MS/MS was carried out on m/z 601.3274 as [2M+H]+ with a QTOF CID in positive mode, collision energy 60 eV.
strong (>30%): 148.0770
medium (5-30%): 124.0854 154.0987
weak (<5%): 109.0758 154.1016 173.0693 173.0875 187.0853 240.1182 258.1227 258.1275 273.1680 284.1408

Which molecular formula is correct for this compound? C16H20N4O2. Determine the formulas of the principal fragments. 154.0987 C7H12N3O+, 148.0770 C9H10NO+, 124.0854 C6H10N3+. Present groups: amide, secondary amine, benzene ring, pyrazole. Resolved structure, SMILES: O1CCNC(C(=O)N(CC)c2cnn(C)c2)c2ccccc21.
